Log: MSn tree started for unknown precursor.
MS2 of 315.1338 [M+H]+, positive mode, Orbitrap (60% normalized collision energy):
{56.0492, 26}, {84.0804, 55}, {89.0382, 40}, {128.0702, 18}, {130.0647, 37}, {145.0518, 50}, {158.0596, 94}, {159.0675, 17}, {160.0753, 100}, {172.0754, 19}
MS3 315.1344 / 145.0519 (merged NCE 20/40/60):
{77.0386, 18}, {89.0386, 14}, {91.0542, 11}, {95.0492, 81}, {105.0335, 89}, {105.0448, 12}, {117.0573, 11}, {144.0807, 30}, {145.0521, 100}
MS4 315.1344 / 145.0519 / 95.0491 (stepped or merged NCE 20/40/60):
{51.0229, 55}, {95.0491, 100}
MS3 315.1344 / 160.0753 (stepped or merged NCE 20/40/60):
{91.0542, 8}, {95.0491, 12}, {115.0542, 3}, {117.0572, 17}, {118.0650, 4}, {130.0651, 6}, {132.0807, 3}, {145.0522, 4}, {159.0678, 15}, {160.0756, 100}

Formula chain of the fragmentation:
C17H19N2O4+, minus C8H12NO3 gives C9H7NO+, minus C3N gives C6H7O+
C17H19N2O4+, minus C7H9NO3 gives C10H10NO+
Question: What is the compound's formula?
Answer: C17H18N2O4
Question: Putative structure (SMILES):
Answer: Cn1c(C(=O)N2CCCC(C(=O)O)C2)cc(=O)c2ccccc21
